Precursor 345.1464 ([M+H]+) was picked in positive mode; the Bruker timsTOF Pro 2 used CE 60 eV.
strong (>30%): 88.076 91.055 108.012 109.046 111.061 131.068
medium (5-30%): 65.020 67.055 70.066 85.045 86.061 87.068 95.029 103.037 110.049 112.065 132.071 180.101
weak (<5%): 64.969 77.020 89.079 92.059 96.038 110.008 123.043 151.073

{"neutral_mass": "344.1381", "formula": "C13H23F3N2O3S", "rdbe": "2", "groups": "secondary amine; sulfonamide; morpholine; trifluoromethyl", "smiles": "O=S(=O)(CCNC1CCC(C(F)(F)F)CC1)N1CCOCC1"}
